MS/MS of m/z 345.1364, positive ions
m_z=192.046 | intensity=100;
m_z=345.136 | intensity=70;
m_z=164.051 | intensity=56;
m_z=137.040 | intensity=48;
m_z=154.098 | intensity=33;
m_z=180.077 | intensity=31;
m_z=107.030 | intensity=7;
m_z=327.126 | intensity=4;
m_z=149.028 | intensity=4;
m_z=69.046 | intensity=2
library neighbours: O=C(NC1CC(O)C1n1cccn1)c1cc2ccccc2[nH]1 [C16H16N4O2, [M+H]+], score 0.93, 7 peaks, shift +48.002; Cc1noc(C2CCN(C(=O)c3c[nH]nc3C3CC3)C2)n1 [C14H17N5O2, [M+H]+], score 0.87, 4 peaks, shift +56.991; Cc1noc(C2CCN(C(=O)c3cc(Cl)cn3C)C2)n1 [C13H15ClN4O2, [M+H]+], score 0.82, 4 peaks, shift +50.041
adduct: [M+H]+
formula: C17H17FN4O3
smiles: COc1ccc(F)c2[nH]c(C(=O)NC3CC(O)C3n3cccn3)cc12
name: 7-fluoro-N-[(1S,2R,3R)-3-hydroxy-2-(1H-pyrazol-1-yl)cyclobutyl]-4-methoxy-1H-indole-2-carboxamide
instrument: Bruker timsTOF Pro 2
collision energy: stepped 20/40/60 eV
ccs: 183.4
